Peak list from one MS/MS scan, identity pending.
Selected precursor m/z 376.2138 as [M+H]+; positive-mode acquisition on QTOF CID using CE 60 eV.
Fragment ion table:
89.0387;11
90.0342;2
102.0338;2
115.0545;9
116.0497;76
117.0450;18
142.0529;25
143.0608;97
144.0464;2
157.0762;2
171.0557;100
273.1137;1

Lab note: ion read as [M+H]+, so M = 376.2138 - 1.0073 = 375.2065 Da.
For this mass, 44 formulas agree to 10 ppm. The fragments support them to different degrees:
C19H26FN5O2 -1.4 ppm, 99%
C22H25N5O +1.6 ppm, 100%
C19H29N5OS -7.4 ppm, 100%
Fragment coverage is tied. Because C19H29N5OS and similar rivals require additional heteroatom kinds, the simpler C22H25N5O is chosen (+1.6 ppm; RDBE 13).
Fragment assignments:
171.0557 C10H7N2O+, loss of C12H19N3
143.0608 C9H7N2+, loss of C13H19N3O
142.0529 C9H6N2+, loss of C13H20N3O
117.0450 C7H5N2+, loss of C15H21N3O
116.0497 C8H6N+, loss of C14H20N4O
115.0545 C9H7+, loss of C13H19N5O
89.0387 C7H5+, loss of C15H21N5O
The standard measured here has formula C22H25N5O and structure CCN1CCN(c2ccccc2NC(=O)c2ccc(-n3cccn3)cc2)CC1.
